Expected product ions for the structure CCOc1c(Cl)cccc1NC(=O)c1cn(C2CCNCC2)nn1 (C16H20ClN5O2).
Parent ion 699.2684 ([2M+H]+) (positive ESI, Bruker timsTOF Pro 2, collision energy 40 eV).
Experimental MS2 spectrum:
| m/z | rel. int. | ion |
|---|---|---|
| 82.066 | 174 | C5H8N+ |
| 84.081 | 999 | C5H10N+ |
| 113.107 | 25 |  |
| 151.087 | 77 |  |
| 172.054 | 26 | C8H11ClNO+ |
| 239.058 | 76 |  |
| 295.095 | 30 | C13H16ClN4O2+ |
| 350.138 | 533 | C16H21ClN5O2+ |
CCS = 268.5
